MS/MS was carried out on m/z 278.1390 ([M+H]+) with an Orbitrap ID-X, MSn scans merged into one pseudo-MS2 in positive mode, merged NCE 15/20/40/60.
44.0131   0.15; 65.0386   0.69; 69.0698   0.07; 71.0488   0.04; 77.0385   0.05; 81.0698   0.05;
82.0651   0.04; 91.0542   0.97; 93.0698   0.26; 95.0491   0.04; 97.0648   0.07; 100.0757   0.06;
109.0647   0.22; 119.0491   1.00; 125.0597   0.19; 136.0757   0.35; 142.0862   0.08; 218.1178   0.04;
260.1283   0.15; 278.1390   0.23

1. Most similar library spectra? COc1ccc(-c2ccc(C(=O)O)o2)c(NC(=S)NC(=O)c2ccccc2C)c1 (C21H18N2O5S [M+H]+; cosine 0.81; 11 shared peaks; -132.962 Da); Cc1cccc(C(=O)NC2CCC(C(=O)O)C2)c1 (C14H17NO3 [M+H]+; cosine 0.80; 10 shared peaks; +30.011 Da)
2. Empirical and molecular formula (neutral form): C15H19NO4
3. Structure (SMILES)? Cc1ccc(C(=O)NC2(CC(=O)O)CCOCC2)cc1
